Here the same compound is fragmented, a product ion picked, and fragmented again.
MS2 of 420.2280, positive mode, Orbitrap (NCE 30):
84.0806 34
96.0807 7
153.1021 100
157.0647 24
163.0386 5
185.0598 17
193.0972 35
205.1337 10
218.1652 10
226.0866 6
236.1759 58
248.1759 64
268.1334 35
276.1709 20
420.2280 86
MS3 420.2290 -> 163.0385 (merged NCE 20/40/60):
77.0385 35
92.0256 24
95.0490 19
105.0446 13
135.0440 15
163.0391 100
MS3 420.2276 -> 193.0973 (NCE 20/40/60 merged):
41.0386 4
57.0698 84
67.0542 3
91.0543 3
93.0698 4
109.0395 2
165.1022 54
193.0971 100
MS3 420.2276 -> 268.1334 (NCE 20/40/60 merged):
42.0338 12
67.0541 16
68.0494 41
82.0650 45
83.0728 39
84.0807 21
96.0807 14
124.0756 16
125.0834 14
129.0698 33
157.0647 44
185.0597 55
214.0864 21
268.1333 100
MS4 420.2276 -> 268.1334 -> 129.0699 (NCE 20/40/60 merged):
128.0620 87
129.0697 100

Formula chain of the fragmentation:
C25H30N3O3+ -(C8H12N2O)-> C17H18NO2+ -(C7H9NO2)-> C10H9+
Ion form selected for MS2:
[M+H]+
Based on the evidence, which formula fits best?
C25H29N3O3
Resolved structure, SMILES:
CC(C)(C)c1ccc(=O)n(C2CCN(C(=O)COc3ccc4ccccc4c3)CC2)n1
